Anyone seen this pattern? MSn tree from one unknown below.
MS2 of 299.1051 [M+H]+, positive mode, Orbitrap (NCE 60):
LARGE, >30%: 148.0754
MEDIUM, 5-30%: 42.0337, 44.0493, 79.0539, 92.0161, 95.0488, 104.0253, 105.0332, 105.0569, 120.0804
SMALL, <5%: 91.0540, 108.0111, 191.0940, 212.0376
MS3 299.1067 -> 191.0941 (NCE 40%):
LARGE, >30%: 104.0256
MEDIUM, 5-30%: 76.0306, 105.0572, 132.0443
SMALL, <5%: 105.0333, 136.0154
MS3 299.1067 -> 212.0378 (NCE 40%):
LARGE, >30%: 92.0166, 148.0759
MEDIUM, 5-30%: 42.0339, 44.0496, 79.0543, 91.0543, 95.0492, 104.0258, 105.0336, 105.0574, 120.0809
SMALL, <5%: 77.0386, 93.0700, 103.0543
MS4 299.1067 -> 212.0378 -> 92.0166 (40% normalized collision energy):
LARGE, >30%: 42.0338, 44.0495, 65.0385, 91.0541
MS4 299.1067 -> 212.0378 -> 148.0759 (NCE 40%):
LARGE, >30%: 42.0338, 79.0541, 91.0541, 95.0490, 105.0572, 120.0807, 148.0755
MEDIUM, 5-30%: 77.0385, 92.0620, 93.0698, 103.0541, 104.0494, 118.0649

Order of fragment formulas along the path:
C13H19N2O4S+ -(C2H6NO2S)-> C11H13NO2+
C13H19N2O4S+ -(C4H9NO)-> C9H10NO3S+ -(C7H4O2)-> C2H6NOS+
C13H19N2O4S+ -(C4H9NO)-> C9H10NO3S+ -(O2S)-> C9H10NO+
MolecularFormula: C13H18N2O4S
Any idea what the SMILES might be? CN(C)S(=O)(=O)c1ccc(C(=O)N2CC(CO)C2)cc1
